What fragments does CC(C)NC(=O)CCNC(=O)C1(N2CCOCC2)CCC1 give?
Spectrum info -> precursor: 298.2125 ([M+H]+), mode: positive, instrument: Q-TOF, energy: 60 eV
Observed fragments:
68.050 24 C4H6N+
82.065 29 C5H8N+
84.081 60 C5H10N+
112.076 999 C6H10NO+
140.107 441 C8H14NO+
CCS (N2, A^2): 174.1
